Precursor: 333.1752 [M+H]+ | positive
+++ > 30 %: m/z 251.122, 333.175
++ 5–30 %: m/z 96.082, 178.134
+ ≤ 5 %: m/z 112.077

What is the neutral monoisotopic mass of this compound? 332.1671
State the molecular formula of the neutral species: C17H24N4OS
Fragmentation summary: 251.122 C13H19N2OS+, 178.134 C10H16N3+, 96.082 C6H10N+
SMILES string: Cc1cnn(CC2CCCN2CC(=O)NCCc2ccsc2)c1
Instrument: Bruker timsTOF Pro 2
Energy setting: 20 eV
CCS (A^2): 179.6
